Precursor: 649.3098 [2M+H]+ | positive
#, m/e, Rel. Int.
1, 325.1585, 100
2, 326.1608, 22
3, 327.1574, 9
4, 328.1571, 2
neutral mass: 324.1508
formula: C16H24N2O3S
instrument: Bruker timsTOF Pro 2
collision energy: 20 eV
ccs: 259.4
